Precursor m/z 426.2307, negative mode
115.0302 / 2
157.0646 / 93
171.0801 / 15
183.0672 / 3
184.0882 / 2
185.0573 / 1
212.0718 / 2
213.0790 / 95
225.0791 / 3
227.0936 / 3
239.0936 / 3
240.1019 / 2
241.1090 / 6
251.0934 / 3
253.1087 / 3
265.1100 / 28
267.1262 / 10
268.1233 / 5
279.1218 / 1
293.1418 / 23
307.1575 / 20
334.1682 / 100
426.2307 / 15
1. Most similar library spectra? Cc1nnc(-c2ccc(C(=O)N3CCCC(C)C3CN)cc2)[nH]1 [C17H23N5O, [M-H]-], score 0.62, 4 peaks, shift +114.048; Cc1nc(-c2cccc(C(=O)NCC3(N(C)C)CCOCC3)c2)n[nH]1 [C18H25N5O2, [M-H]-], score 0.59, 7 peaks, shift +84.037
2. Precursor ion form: [M-H]-
3. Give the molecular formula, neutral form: C26H29N5O
4. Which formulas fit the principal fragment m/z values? 334.1682 C19H20N5O-, 307.1575 C18H19N4O-, 293.1418 C17H17N4O-, 267.1262 C15H15N4O-, 265.1100 C15H13N4O-, 241.1090 C13H13N4O-, 213.0790 C11H9N4O-, 171.0801 C12H11O-
5. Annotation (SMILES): c1(CN2CC3C4CCC(C3C2)N(C(=O)c2ccc(-c3nnc(C)[nH]3)cc2)C4)ccccc1
6. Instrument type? Bruker timsTOF Pro 2
7. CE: 60 eV
8. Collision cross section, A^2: 224.4
